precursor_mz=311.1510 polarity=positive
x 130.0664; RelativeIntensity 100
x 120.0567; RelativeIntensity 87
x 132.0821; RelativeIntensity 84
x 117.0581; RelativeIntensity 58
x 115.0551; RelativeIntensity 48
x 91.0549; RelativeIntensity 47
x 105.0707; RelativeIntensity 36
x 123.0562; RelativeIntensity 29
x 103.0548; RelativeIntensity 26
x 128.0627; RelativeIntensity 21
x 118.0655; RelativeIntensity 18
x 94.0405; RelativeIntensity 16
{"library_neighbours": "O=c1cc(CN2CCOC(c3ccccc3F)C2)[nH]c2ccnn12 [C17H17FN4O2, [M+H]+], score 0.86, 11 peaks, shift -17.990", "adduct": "[M+H]+", "neutral_mass": "310.1430", "candidate_formulas": "C17H18N4O2 (+2.4 ppm), C9H19F5N4O2 (+2.9 ppm), C15H28Cl2O2 (-9.4 ppm), C11H23ClN4O4 (+9.5 ppm); 31 CHNOPSFCl formulas within 10 ppm", "formula": "C17H18N4O2", "fragments": "132.0821 C9H10N+, 130.0664 C9H8N+, 120.0567 C6H6N3+", "name": "5-[(2-phenylmorpholin-4-yl)methyl]-4H,7H-pyrazolo[1,5-a]pyrimidin-7-one", "smiles": "C1COC(c2ccccc2)CN1Cc1cc(=O)n2nccc2[nH]1", "instrument": "Bruker timsTOF Pro 2", "collision_energy": "60 eV", "ccs": "176.7"}
